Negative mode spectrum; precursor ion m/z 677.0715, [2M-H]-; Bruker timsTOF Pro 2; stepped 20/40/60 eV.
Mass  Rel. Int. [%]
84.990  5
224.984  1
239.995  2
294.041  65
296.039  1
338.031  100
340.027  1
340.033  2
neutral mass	339.0388
formula	C12H12F3NO5S
fragments	84.990 CF3O-
smiles	O=C(O)C1CCN(S(=O)(=O)c2ccccc2OC(F)(F)F)C1
name	1-[2-(trifluoromethoxy)benzenesulfonyl]pyrrolidine-3-carboxylic acid
